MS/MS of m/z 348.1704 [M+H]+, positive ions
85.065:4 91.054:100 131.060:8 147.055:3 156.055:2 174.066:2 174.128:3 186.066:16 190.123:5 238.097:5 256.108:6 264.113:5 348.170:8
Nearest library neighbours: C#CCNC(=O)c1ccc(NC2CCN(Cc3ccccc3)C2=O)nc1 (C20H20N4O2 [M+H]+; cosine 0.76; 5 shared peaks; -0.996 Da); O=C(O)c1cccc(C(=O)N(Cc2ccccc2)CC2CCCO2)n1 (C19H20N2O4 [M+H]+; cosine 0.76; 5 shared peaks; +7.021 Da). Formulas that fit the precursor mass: C21H21N3O2 (-0.7 ppm), C12H23FN7O2P (-1.0 ppm), C16H22ClN7 (+1.7 ppm), C14H18FN9O (+3.7 ppm), C9H24F2N7O3P (-4.3 ppm); 23 CHNOPSFCl formulas within 5 ppm. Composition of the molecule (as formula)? C21H21N3O2. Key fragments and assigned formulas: 264.113 C16H14N3O+; 256.108 C14H14N3O2+; 238.097 C14H12N3O+; 190.123 C12H16NO+; 186.066 C10H8N3O+; 131.060 C8H7N2+; 91.054 C7H7+; 85.065 C5H9O+. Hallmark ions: 91.054 = benzyl/tropylium. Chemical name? N-benzyl-N-[(oxolan-2-yl)methyl]-1,7-naphthyridine-8-carboxamide. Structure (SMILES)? O=C(c1nccc2cccnc12)N(Cc1ccccc1)CC1CCCO1. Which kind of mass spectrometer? Orbitrap ID-X. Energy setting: 30% (normalized).
